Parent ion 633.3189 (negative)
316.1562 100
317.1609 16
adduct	[2M-H]-
formula	C18H23NO4
precursor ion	C36H45N2O8-
instrument	Bruker timsTOF Pro 2
collision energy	20 eV
ccs	253.4
